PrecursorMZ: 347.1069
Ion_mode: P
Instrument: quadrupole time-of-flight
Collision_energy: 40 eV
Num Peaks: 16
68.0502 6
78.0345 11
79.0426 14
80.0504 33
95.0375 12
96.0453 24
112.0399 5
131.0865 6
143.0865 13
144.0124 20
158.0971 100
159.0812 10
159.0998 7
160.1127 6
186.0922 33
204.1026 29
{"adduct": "[M+H]+", "formula": "C17H18N2O4S", "smiles": "Cc1cccc(C2CN(S(=O)(=O)c3cccnc3)CC2C(=O)O)c1"}
